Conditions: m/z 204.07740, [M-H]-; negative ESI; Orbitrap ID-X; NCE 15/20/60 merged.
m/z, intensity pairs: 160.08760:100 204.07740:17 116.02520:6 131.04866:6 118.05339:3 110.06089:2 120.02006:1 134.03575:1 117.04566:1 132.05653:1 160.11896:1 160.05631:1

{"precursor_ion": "C10H10N3O2-", "neutral_losses": "CO2 (carbon dioxide) to 160.08760", "formula": "C10H11N3O2", "smiles": "n1cc2c(C(=O)O)cc(C)nc2n1CC"}
